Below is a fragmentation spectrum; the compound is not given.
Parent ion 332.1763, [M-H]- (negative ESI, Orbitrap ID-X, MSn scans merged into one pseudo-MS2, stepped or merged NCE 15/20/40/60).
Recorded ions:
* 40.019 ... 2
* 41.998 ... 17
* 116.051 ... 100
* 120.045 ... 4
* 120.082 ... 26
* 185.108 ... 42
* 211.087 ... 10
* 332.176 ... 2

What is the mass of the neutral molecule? 333.1841. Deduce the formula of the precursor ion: C21H22N3O-. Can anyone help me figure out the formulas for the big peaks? 211.087 C13H11N2O-, 185.108 C12H13N2-, 120.082 C8H10N-, 120.045 C7H6NO-, 116.051 C8H6N-, 41.998 CNO-. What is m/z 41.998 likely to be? CNO-. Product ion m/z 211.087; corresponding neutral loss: C8H11N. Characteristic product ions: 41.998 = cyanate. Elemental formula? C21H23N3O. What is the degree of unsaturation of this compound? 12. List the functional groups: nitrile, urea, benzene ring, pyrrolidine. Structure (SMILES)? c1ccccc1C(C#N)C1CCCN1C(=O)Nc1ccc(CC)cc1.
